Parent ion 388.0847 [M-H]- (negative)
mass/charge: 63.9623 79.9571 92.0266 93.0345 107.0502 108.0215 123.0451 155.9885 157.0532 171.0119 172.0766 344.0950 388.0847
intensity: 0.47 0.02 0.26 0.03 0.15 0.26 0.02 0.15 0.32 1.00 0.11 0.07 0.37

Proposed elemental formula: C19H19NO6S. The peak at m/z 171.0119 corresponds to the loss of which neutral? C12H11NO3. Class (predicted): Indoles and derivatives / Indolyl carboxylic acids and derivatives. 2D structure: COc1ccc(S(=O)(=O)n2cc(CCC(=O)O)c3cc(OC)ccc32)cc1. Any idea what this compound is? Indeglitazar. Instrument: Orbitrap ID-X, MSn scans merged into one pseudo-MS2. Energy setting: NCE 20/30/40/60 merged.
